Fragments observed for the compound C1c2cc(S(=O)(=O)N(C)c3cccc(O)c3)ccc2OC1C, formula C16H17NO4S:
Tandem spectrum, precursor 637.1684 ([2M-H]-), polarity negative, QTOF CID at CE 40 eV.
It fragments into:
132.0572 3
148.0533 5
196.0201 29
318.0798 100
